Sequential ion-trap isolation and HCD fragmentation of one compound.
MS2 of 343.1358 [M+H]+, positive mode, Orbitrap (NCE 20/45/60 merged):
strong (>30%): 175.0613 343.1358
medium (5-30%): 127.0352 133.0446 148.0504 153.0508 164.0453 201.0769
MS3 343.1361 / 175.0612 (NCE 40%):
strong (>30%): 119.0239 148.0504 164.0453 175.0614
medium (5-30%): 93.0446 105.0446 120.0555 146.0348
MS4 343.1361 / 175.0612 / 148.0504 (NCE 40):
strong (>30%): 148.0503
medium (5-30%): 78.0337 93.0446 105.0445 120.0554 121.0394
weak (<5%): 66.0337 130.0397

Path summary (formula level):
C18H17F2N4O+, minus C10H10F2 gives C8H7N4O+, minus CHN gives C7H6N3O+
Deduce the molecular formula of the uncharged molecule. C18H16F2N4O. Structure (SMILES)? O=c1[nH]cnc2c(N3CCC(c4ccc(F)c(F)c4)CC3)nccc12.
